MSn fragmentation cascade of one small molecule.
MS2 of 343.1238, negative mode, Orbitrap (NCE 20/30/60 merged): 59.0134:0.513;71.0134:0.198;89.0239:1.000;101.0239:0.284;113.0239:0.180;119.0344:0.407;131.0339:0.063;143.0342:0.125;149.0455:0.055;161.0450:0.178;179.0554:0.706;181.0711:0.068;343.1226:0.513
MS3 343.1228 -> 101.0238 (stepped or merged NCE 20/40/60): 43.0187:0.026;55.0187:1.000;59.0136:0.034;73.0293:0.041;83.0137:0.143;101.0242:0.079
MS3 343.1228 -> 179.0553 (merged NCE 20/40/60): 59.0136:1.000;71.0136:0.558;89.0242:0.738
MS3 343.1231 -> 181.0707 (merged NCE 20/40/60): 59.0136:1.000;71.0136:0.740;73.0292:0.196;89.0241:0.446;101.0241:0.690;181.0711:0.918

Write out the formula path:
C12H23O11- -(C8H18O8)-> C4H5O3-
C12H23O11- -(C6H12O5)-> C6H11O6-
C12H23O11- -(C6H10O5)-> C6H13O6-
{"adduct": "[M-H]-", "formula": "C12H24O11", "class": "Fatty acyl glycosides", "smiles": "C1(CO)OC(OC(C(O)CO)C(O)C(O)CO)C(O)C(O)C1O", "reported_from": "Helianthus annuus"}
